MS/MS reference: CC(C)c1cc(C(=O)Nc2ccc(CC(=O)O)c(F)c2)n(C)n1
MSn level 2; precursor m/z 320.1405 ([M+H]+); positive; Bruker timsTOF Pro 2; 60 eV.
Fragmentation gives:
(77.039 0.30); (78.035 0.06); (81.046 0.17); (83.061 1.00); (95.030 0.05); (97.045 0.21); (104.050 0.13); (106.030 0.08); (107.030 0.24); (108.069 0.22); (109.040 0.99); (109.076 0.32); (123.092 0.08); (124.056 0.12); (126.035 0.70); (135.056 0.11); (136.062 0.08); (137.070 0.11); (150.036 0.08); (151.087 0.45)
Ion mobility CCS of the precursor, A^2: 173.4
